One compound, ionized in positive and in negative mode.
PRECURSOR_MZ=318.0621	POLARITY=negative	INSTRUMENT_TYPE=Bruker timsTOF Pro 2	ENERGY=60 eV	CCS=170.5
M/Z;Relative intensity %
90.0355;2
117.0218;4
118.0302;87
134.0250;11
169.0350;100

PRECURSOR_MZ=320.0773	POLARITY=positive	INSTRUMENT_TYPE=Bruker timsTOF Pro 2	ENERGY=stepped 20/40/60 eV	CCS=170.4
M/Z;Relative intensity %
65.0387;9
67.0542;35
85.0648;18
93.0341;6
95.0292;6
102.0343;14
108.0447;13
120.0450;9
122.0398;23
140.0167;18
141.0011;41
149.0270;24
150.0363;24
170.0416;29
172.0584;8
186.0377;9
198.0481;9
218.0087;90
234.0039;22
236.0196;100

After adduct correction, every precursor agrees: 319.0694 from 318.0621 as [M-H]-, 319.0700 from 320.0773 as [M+H]+.
Candidate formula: C13H15F2NO4S
Which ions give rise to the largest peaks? from the [M+H]+ precursor, 236.0196 C8H8F2NO3S+; 218.0087 C8H6F2NO2S+; 170.0416 C8H6F2NO+; 149.0270 C5H9O3S+; 67.0542 C5H7+
Candidate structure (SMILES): C(=O)(Nc1ccc(S(=O)(=O)CC2CCCO2)cc1)C(F)F
